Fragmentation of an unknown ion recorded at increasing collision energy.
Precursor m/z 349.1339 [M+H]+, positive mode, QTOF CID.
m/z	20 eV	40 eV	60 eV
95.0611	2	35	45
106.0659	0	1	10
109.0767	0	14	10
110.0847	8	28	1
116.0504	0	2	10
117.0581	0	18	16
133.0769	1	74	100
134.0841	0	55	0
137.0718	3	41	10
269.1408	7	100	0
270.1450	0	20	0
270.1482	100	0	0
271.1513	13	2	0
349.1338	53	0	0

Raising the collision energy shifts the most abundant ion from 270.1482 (C15H18N4O+) to 133.0769 (C8H9N2+).
{"formula": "C16H20N4O3S", "smiles": "Cn1cc(CCC(=O)Nc2cccc3c2CCN3S(C)(=O)=O)cn1"}
